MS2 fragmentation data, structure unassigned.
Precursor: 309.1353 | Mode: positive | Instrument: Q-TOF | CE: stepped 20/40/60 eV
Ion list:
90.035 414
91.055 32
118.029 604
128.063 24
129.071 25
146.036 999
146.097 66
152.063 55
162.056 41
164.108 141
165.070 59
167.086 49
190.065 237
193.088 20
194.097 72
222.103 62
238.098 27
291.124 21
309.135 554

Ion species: [M+H]+. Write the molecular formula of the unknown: C17H16N4O2. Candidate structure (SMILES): O=C(c1ccc2[nH]nnc2c1)N1CCOC(c2ccccc2)C1. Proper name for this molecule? 5-(2-phenylmorpholine-4-carbonyl)-1H-1,2,3-benzotriazole.
